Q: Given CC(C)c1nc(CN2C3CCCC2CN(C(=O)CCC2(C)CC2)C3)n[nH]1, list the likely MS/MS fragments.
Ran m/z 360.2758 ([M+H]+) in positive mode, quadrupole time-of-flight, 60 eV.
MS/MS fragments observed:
# W (0-5%)
67.0539	70.0650	79.0544
# M (5-30%)
77.0384	81.0698	82.0652	83.0854	84.0806	91.0541	93.0702	94.0650	96.0807	98.0965	108.0810	112.0871	122.0970	124.0871
# S (30-100%)
97.0761	110.0967	139.1236
CCS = 199.1
